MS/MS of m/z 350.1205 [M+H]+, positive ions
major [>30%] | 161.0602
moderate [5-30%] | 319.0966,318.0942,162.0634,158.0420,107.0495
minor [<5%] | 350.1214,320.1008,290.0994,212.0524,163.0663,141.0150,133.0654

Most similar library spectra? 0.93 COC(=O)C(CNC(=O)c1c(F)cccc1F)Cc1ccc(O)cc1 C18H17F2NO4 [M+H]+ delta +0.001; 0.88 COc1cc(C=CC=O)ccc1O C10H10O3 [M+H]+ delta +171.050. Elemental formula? C18H17F2NO4. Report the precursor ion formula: C18H18F2NO4+. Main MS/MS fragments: 318.0942 C17H14F2NO3+, 161.0602 C10H9O2+, 107.0495 C7H7O+. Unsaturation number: 10. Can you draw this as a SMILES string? COC(=O)C(CNC(=O)c1ccc(F)c(F)c1)Cc1ccc(O)cc1. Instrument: Bruker timsTOF Pro 2. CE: 20 eV. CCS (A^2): 173.9.
